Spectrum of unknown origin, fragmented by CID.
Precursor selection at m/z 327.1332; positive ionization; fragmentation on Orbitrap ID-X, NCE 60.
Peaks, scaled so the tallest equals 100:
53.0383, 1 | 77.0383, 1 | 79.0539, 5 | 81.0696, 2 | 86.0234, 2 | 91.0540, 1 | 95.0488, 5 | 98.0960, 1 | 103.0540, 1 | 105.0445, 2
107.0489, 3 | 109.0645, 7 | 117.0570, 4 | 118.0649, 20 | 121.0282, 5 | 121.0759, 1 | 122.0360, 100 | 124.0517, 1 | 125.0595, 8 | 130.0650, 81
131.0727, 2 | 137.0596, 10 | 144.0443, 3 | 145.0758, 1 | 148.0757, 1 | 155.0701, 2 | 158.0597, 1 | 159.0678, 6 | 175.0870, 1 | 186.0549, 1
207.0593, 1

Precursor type [M+H]+; M(neutral) = 327.1332 - 1.0073 = 326.1259 Da.
Accurate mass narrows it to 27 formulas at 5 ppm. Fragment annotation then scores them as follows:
C12H19N6O3P +0.9 ppm, 100%
C18H18N2O4 -2.2 ppm, 100%
C11H15FN8O3 +2.5 ppm, 100%
Result: C18H18N2O4 (-2.2 ppm, RDBE 11). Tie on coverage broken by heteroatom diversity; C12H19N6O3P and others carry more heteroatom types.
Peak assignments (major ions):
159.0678 C10H9NO+, loss of C8H10NO3
137.0596 C8H9O2+, loss of C10H10N2O2
130.0650 C9H8N+, loss of C9H11NO4
125.0595 C7H9O2+, loss of C11H10N2O2
122.0360 C7H6O2+, loss of C11H13N2O2
118.0649 C8H8N+, loss of C10H11NO4
109.0645 C7H9O+, loss of C11H10N2O3
Taken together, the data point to c1ccc2c(c1)CC(C(N)=O)N2C(=O)COc1ccccc1OC (C18H18N2O4).
